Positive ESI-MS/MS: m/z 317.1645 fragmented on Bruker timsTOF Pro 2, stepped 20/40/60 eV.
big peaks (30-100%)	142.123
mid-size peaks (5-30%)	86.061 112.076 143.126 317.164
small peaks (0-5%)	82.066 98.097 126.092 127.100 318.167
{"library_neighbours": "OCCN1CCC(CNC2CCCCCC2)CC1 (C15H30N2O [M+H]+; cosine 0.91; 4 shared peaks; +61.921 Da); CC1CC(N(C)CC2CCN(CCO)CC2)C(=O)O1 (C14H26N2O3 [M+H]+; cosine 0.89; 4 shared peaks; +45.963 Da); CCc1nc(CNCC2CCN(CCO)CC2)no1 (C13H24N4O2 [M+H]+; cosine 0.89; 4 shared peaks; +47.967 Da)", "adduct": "[M+H]+", "neutral_mass": "316.1569", "formula": "C13H24N4O3S", "fragments": "142.123 C8H16NO+; 112.076 C6H10NO+; 86.061 C4H8NO+", "smiles": "CN(C(C)(C)CN1CCOCC1)S(=O)(=O)c1ccnn1C"}
